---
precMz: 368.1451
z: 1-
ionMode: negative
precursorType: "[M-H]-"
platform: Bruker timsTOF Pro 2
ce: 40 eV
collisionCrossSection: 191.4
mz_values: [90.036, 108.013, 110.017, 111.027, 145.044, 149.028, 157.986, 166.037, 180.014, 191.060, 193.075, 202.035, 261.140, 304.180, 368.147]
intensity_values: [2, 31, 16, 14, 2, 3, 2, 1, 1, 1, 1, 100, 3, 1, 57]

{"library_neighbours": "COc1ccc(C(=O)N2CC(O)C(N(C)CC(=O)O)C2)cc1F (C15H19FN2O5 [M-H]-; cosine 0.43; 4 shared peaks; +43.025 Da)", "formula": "C17H24FN3O3S", "fragments": "261.140 C15H18FN2O-; 202.035 C8H9FNO2S-; 108.013 C2H6NO2S-", "smiles": "CCNS(=O)(=O)c1ccc(F)c(C(=O)N2CCC23CCN(C)CC3)c1"}
